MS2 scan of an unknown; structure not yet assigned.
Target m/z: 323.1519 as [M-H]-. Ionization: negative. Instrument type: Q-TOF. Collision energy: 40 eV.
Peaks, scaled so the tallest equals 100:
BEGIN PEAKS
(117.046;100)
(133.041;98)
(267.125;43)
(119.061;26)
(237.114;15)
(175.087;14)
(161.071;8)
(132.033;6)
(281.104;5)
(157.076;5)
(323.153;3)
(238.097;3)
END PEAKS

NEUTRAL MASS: 324.1586
PRECURSOR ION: C18H19N4O2-
FRAGMENTS: 267.125 C15H15N4O-; 133.041 C7H5N2O-; 117.046 C7H5N2-
FORMULA: C18H20N4O2
RDBE: 11
GROUPS: amide, lactam, benzene ring, pyrazole
SMILES: CC1CN(C(=O)C2CC2c2cnn(C)c2)c2ccccc2NC1=O
